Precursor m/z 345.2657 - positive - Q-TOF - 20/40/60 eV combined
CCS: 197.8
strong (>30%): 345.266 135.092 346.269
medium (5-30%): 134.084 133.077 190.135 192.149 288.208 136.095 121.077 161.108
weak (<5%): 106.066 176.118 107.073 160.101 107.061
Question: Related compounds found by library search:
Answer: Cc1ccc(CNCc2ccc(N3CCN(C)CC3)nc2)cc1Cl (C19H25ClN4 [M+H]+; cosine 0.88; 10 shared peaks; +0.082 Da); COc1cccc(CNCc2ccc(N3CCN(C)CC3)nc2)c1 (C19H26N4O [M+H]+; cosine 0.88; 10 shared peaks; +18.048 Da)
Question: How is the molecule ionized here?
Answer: [M+H]+
Question: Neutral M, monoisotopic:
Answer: 344.2576
Question: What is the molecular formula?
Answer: C20H32N4O
Question: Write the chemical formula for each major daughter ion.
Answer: 135.092 C8H11N2+; 134.084 C8H10N2+; 133.077 C8H9N2+
Question: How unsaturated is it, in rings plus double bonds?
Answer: 7
Question: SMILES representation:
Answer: CCOC1CC(NCc2ccc(N3CCN(C)CC3)nc2)C12CCC2
